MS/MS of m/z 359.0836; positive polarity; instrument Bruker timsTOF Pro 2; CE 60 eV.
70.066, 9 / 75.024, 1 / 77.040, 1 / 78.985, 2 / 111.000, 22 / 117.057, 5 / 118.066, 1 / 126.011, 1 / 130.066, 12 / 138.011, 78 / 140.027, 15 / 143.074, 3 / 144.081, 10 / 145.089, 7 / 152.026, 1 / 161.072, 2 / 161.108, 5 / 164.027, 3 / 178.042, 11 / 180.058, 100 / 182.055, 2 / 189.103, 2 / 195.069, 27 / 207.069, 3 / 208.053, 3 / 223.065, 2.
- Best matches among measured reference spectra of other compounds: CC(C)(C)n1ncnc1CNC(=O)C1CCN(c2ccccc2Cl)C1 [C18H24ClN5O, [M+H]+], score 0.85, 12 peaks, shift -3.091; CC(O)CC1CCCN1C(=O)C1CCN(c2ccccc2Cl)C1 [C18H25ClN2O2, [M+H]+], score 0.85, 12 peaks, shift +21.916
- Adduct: [M+H]+
- Candidate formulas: C10H16F2N4O6S (+1.3 ppm), C12H13F2N6O3P (+2.4 ppm), C15H19ClN2O4S (+2.6 ppm), C16H20ClFN2S2 (+6.4 ppm); 134 CHNOPSFCl formulas within 10 ppm
- Which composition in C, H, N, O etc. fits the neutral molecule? C15H19ClN2O4S
- What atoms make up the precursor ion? C15H20ClN2O4S+
- Give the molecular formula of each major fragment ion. 180.058 C10H11ClN+; 138.011 C7H5ClN+; 111.000 C6H4Cl+
- How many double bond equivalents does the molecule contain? 7
- Record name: N-[1-(2-chlorophenyl)-2-oxopiperidin-3-yl]-2-methanesulfonylpropanamide
- In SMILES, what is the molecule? C1(=O)C(NC(=O)C(C)S(C)(=O)=O)CCCN1c1ccccc1Cl
